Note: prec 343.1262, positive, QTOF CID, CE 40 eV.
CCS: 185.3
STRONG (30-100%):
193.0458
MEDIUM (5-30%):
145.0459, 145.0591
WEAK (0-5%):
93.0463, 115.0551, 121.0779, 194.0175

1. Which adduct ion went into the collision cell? [M+H]+
2. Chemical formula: C19H16F2N2O2
3. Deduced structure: c1(-c2ccc(CNc3ccc(NC(C)=O)cc3)o2)c(F)cccc1F
4. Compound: N-[4-({[5-(2,6-difluorophenyl)furan-2-yl]methyl}amino)phenyl]acetamide
